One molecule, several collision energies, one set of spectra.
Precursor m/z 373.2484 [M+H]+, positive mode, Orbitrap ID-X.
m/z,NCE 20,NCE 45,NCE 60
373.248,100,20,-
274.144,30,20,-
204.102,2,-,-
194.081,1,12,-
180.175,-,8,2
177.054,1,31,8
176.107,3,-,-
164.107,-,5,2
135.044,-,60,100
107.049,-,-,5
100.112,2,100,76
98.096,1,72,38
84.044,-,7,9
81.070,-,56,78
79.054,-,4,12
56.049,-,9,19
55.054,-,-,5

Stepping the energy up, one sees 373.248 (C22H33N2O3+) lose its lead to 135.044 (C8H7O2+).
What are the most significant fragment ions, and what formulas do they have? 274.144 C16H20NO3+, 194.081 C10H12NO3+, 177.054 C10H9O3+, 135.044 C8H7O2+, 100.112 C6H14N+, 98.096 C6H12N+, 81.070 C6H9+, 79.054 C6H7+. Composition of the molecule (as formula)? C22H32N2O3. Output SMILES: CC1CCN(C2CCC(NC(=O)CC3COc4ccccc4O3)CC2)CC1.
